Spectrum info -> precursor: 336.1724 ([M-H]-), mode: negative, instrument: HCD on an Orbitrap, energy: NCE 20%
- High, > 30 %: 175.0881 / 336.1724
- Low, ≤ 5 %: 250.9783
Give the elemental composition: C20H23N3O2
Main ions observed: 175.0881 C10H11N2O-
Report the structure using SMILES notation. CCN1C(=O)Cc2cc(NC(=O)NCCCc3ccccc3)ccc21
